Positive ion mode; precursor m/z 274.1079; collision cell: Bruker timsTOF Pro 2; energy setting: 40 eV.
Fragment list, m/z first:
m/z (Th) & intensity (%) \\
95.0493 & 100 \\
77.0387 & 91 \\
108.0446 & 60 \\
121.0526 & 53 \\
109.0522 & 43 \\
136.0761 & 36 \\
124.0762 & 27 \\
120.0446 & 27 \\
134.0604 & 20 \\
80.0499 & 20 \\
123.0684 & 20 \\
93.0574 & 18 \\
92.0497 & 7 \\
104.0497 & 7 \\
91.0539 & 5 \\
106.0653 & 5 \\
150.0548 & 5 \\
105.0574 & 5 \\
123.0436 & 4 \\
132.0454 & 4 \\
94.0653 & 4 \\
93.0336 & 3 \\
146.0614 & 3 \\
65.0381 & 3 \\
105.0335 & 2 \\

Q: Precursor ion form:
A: [M+H]+
Q: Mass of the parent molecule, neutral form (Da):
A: 273.1001
Q: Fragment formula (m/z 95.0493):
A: C6H7O+
Q: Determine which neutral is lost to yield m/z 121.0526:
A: C8H9O3
Q: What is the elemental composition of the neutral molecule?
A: C15H15NO4
Q: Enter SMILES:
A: c1(NC(=O)COc2ccccc2O)ccccc1OC
